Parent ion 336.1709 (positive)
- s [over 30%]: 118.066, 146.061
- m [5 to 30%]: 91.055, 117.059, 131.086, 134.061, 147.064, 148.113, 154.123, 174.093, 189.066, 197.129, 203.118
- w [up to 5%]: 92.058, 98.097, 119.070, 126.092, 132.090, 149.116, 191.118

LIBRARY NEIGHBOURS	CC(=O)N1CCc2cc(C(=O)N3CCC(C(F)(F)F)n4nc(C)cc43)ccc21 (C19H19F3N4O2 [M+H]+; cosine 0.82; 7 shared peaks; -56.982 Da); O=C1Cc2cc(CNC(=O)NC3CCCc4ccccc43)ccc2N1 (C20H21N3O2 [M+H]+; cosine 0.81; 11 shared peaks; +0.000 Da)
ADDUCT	[M+H]+
FORMULA	C20H21N3O2
GROUPS	lactam, urea, benzene ring
SMILES	O=C1Cc2cc(CNC(=O)NCC3CC3c3ccccc3)ccc2N1
INSTRUMENT	Bruker timsTOF Pro 2
COLLISION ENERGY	20/40/60 eV combined
CCS	184.3
